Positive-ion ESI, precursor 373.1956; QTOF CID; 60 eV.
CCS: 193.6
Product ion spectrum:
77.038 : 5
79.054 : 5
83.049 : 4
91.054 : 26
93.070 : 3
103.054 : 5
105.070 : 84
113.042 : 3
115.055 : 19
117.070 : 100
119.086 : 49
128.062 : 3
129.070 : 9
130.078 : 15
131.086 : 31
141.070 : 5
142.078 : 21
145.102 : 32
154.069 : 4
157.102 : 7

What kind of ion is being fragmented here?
[M+H]+
Neutral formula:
C21H28N2O2S
SMILES:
Cc1ccc(C2(C(=O)NCc3nc(C(C)(C)C)cs3)CCOCC2)cc1
